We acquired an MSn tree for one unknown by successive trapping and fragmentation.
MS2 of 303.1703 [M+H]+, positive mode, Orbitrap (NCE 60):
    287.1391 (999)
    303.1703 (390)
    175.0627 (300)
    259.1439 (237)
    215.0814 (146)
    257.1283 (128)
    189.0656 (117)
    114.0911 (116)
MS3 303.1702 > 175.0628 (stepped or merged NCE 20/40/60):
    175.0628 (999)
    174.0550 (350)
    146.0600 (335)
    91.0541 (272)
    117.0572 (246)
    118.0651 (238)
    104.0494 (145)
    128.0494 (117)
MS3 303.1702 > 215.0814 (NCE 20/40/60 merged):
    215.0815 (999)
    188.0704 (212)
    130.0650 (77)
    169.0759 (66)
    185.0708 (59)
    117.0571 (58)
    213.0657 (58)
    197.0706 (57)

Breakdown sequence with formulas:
C17H23N2O3+ -(C7H14NO)-> C10H9NO2+
C17H23N2O3+ -(C5H12O)-> C12H11N2O2+
1. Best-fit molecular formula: C17H22N2O3
2. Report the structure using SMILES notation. COc1cc2nccc(N3CCC(CO)CC3)c2cc1OC
